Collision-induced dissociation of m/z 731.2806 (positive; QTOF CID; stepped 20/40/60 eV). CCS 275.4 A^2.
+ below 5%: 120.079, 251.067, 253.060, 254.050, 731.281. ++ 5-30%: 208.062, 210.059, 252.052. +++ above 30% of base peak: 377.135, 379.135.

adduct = [2M+Na]+
formula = C16H23ClN4O3
smiles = CCN(CC)c1ncc(Cl)c(C(=O)NC2(C(=O)O)CCCCC2)n1
